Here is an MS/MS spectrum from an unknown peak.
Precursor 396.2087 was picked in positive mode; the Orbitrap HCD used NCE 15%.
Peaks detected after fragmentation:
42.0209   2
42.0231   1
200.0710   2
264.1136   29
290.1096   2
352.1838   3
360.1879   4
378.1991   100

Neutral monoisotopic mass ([M+H-H2O]+): 396.2087 + 17.0033 = 413.2120 Da
The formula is C21H28BN3O5 (-0.5 ppm, RDBE 10).
Here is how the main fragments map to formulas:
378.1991 C21H25BN3O3+, loss of water (H2O)
360.1879 C21H23BN3O2+, loss of two waters (H4O2)
264.1136 C16H14N3O+, loss of C5H13BO3
What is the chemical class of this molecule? Organic acids and derivatives > Carboxylic acids and derivatives > Amino acids, peptides, and analogues
The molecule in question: Delanzomib (C21H28BN3O5), SMILES CC(C)CC(NC(=O)C(NC(=O)c1cccc(-c2ccccc2)n1)C(C)O)B(O)O.
